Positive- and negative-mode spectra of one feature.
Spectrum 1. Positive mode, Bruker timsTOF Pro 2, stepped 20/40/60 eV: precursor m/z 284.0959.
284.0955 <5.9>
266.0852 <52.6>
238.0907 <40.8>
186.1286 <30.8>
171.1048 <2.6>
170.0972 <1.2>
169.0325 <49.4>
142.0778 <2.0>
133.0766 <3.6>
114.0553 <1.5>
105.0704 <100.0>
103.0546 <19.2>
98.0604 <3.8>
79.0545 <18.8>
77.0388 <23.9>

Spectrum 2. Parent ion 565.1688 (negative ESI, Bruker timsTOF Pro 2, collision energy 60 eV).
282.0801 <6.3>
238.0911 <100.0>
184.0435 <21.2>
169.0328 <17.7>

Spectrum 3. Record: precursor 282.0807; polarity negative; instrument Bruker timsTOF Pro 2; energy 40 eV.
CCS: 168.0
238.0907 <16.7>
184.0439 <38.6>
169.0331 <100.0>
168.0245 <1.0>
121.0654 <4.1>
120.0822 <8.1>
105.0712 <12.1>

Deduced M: 283.0886 from 284.0959 as [M+H]+; 283.0880 from 565.1688 as [2M-H]-; 283.0880 from 282.0807 as [M-H]-.
{"formula": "C13H17NO4S", "fragments": "from the [M+H]+ precursor, 266.0852 C13H16NO3S+; 238.0907 C12H16NO2S+; 169.0325 C8H9O2S+; 105.0704 C8H9+; 77.0388 C6H5+", "smiles": "Cc1ccc(S(=O)(=O)N2CCC(C(=O)O)C2)cc1C"}
